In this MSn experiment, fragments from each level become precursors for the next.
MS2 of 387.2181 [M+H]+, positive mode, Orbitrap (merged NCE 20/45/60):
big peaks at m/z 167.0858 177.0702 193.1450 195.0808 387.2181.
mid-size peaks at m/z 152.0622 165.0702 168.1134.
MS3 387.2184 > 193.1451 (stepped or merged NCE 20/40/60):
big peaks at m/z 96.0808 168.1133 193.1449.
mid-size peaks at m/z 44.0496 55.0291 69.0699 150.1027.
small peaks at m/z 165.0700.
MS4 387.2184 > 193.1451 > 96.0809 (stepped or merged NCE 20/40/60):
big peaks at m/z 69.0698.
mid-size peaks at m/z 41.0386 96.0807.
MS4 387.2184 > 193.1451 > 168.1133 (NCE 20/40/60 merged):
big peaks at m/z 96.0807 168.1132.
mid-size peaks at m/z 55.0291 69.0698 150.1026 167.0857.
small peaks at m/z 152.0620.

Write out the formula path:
C24H27N4O+ -(C14H10O)-> C10H17N4+ -(C4H7N3)-> C6H10N+
FORMULA	C24H26N4O
SMILES	O=C(C1CC1c1ccc2ccccc2c1)N1CCn2c(nnc2C2CCCC2)C1
NAME	3-cyclopentyl-7-[2-(naphthalen-2-yl)cyclopropanecarbonyl]-5H,6H,7H,8H-[1,2,4]triazolo[4,3-a]pyrazine
